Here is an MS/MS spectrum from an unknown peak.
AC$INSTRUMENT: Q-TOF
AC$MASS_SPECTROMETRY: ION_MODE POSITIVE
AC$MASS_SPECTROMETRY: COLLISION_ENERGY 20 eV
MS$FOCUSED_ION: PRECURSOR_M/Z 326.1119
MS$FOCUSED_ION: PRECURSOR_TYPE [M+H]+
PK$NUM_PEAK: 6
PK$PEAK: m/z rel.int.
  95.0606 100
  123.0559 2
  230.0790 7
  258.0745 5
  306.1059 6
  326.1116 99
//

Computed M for [M+H]+: 326.1119 - 1.0073 = 325.1046
Elemental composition C15H14F3N3O2 (+2.5 ppm, RDBE 9), picked from 60 formulas within 10 ppm.
Fragments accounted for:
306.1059 C15H14F2N3O2+, loss of hydrogen fluoride (FH)
258.0745 C12H11F3NO2+, loss of C3H4N2
230.0790 C11H11F3NO+, loss of C4H4N2O
95.0606 C5H7N2+, loss of C10H8F3NO2
Each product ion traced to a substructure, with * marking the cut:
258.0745 *C(C)C(=O)N1CCOc2c1cccc2C(F)(F)F
95.0606 *C(C)n1cccn1
The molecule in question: 2-(1H-pyrazol-1-yl)-1-[8-(trifluoromethyl)-3,4-dihydro-2H-1,4-benzoxazin-4-yl]propan-1-one (C15H14F3N3O2), SMILES CC(C(=O)N1CCOc2c1cccc2C(F)(F)F)n1cccn1.
